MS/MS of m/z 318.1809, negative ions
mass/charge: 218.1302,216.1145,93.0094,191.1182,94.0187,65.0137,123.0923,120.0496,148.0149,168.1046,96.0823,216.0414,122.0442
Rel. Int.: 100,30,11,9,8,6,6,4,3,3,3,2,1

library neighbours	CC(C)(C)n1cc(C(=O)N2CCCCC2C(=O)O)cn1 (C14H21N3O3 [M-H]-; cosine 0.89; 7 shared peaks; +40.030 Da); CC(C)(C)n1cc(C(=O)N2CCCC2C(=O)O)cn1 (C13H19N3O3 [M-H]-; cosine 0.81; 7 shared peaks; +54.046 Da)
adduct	[M-H]-
neutral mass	319.1896
formula	C17H25N3O3
fragments	218.1302 C12H16N3O-; 216.1145 C12H14N3O-; 191.1182 C11H15N2O-; 148.0149 C6H2N3O2-; 123.0923 C7H11N2-; 94.0187 C4H2N2O-; 93.0094 C4HN2O-; 65.0137 C3HN2-
smiles	CC(C)(C)n1cc(C(=O)N2C(C(=O)O)CC3CCCCC32)cn1
instrument	Bruker timsTOF Pro 2
collision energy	60 eV
ccs	182.2
